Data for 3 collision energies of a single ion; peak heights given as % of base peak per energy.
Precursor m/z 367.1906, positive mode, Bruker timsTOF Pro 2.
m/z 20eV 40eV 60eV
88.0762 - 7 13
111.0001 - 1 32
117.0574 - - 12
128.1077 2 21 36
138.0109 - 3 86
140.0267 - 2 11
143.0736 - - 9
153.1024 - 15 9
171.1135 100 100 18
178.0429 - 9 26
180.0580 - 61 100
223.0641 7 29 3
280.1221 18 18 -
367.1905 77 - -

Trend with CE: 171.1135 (C8H15N2O2+) dominant early, 180.0580 (C10H11ClN+) dominant late.
ADDUCT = [M+H]+
FRAGMENTS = 280.1221 C14H19ClN3O+; 223.0641 C11H12ClN2O+; 180.0580 C10H11ClN+; 178.0429 C10H9ClN+; 171.1135 C8H15N2O2+; 153.1024 C8H13N2O+; 140.0267 C7H7ClN+; 138.0109 C7H5ClN+
FORMULA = C18H27ClN4O2
SMILES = CC(CNC(=O)NC1CCN(c2ccc(Cl)cc2)C1)N1CCOCC1
